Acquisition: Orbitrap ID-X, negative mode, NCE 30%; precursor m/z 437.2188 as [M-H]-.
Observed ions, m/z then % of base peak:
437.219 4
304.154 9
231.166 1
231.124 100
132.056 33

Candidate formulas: C24H30N4O4 (-1.4 ppm), C15H29F3N10S (+2.6 ppm), C20H26N10O2 (+4.7 ppm); 55 CHNOPSFCl formulas within 5 ppm. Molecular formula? C24H30N4O4. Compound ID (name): N-(1H-1,3-BENZODIAZOL-2-YL)-2-[2-(3,4-DIETHOXYPHENYL)ACETAMIDO]PENTANAMIDE. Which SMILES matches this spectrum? CCCC(NC(=O)Cc1ccc(OCC)c(OCC)c1)C(=O)Nc1nc2ccccc2[nH]1.
